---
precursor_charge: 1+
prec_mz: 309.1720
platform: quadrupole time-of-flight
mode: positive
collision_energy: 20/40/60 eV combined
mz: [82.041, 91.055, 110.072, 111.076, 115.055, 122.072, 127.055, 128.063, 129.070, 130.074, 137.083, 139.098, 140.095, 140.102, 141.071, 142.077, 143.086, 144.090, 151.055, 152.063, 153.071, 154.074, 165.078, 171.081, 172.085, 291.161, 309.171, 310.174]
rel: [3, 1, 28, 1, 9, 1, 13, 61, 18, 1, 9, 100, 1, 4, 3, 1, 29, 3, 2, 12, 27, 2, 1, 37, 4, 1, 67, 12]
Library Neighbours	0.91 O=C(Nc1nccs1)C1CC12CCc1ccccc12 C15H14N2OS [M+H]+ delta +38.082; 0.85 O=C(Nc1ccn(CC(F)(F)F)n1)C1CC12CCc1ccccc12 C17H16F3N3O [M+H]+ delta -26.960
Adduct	[M+H]+
Candidate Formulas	C15H21FN4O2 (-0.4 ppm), C18H20N4O (+3.3 ppm), C15H24N4OS (-7.7 ppm); 23 CHNOPSFCl formulas within 10 ppm
Formula	C18H20N4O
Groups	amide; benzene ring; pyrrolidine
Smiles	O=C(C1CC12CCc1ccccc12)N1CCC(c2nnc[nH]2)C1
Name	3-[1-({2',3'-dihydrospiro[cyclopropane-1,1'-inden]-3-yl}carbonyl)pyrrolidin-3-yl]-4H-1,2,4-triazole
